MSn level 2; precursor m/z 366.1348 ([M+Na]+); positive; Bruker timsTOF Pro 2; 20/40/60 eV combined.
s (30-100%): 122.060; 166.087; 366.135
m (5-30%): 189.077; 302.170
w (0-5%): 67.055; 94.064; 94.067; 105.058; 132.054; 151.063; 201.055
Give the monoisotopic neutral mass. 343.1453
Assign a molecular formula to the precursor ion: C16H25NNaO5S+
Key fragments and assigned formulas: 166.087 C9H12NO2+; 151.063 C8H9NO2+; 122.060 C7H8NO+
Determine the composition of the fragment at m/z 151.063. C8H9NO2+
Which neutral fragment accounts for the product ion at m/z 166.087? C7H13NaO3S
MolecularFormula: C16H25NO5S
Number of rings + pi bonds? 5
Contained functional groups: methoxy, aniline nitrogen, sulfonamide, benzene ring
Output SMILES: COc1cc(C)c(NS(=O)(=O)CCOCC2CCC2)cc1OC
